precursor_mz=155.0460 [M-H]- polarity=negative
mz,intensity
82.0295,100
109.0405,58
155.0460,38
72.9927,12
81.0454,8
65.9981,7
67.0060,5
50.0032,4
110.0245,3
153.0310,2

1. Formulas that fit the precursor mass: C4H10F2N2S (0.0 ppm), C6H8N2O3 (-1.4 ppm)
2. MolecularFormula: C6H8N2O3
3. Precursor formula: C6H7N2O3-
4. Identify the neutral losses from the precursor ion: CH2O2 (formic acid (or H2O + CO)) to 109.0405
5. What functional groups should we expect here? carboxylic acid; alcohol; pyrazole
6. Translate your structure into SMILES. c1c(C(O)C(=O)O)cnn1C
7. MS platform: Orbitrap ID-X
8. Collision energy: NCE 30
